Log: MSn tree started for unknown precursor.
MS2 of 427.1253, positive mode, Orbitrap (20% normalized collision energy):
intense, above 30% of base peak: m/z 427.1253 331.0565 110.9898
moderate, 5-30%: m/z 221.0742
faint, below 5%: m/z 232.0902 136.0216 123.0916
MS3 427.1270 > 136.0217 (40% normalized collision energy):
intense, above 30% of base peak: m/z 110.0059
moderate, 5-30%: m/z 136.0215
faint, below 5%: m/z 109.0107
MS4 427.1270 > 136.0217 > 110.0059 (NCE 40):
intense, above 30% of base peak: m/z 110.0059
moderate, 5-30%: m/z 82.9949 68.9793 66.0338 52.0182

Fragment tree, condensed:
C21H23N4O2S2+ -(C14H17N3O2S)-> C7H6NS+ -(C2H2)-> C5H4NS+
adduct	[M+H]+
formula	C21H22N4O2S2
smiles	CCOc1cccc2sc(N(CCn3nc(C)cc3C)C(=O)c3cccs3)nc12
